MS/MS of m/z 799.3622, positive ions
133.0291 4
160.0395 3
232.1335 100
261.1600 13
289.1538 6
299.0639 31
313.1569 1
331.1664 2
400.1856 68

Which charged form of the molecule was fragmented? [2M+H]+
What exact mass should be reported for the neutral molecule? 399.1770
Assigned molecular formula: C19H24F3N3O3
Determine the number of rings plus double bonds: 8
Give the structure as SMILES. CCCN(CCC)C(=O)c1cccc(C(=O)N2CC(=O)N(CC(F)(F)F)C2)c1
MS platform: Bruker timsTOF Pro 2
Collision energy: 60 eV
Collision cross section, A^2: 268.6
